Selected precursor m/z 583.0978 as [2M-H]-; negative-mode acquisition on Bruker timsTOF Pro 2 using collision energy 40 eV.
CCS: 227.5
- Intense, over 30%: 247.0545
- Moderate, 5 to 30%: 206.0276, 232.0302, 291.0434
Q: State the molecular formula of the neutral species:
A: C13H12N2O4S
Q: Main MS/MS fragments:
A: 247.0545 C12H11N2O2S-
Q: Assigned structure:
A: COc1cccc(C(=O)NCc2nc(C(=O)O)cs2)c1
Q: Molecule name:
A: 2-{[(3-methoxyphenyl)formamido]methyl}-1,3-thiazole-4-carboxylic acid
